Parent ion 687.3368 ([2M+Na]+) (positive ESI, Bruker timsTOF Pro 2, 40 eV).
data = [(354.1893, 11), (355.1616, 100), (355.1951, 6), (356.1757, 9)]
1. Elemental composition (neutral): C18H24N2O4
